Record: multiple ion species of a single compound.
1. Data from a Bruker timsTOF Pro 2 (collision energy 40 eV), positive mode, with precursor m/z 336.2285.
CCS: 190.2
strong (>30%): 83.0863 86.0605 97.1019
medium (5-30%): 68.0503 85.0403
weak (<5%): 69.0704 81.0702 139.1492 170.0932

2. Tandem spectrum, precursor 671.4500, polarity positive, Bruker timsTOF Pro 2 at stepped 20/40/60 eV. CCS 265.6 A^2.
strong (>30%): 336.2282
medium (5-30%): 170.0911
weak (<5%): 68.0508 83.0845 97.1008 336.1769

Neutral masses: 335.2212 from 336.2285 as [M+H]+, 335.2214 from 671.4500 as [2M+H]+.
Formula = C18H29N3O3
Fragments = from the [M+H]+ precursor, 97.1019 C7H13+, 86.0605 C4H8NO+, 85.0403 C3H5N2O+, 83.0863 C6H11+, 68.0503 C4H6N+
Smiles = CCCCC1CCC(C(=O)N2CC(O)CC2c2nnc(C)o2)CC1
Name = (3R,5R)-1-(4-butylcyclohexanecarbonyl)-5-(5-methyl-1,3,4-oxadiazol-2-yl)pyrrolidin-3-ol
